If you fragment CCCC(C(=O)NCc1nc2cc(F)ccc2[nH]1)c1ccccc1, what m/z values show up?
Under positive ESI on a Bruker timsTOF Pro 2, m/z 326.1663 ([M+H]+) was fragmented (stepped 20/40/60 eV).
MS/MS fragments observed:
mz,intensity,formula
91.055,100,C7H7+
122.041,3,
133.102,14,
149.052,59,C8H6FN2+
166.078,46,C8H9FN3+
326.167,54,C19H21FN3O+
Collision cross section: 183.2
